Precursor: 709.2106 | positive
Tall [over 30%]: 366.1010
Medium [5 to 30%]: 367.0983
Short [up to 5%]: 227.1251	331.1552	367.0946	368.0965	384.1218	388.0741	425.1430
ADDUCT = [2M+Na]+
FORMULA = C16H17N5O2S
INSTRUMENT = Bruker timsTOF Pro 2
COLLISION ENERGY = 20/40/60 eV combined
CCS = 271.5
